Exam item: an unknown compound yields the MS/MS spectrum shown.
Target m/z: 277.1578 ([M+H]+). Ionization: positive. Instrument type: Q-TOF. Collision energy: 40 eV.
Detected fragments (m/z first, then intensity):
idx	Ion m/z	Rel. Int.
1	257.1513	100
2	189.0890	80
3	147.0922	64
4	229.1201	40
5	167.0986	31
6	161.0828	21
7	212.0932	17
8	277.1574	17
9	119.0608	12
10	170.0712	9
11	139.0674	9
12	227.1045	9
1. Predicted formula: C13H17FN6
2. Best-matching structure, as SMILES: CC1(F)CCCN(c2cc(-n3cccn3)nc(N)n2)C1
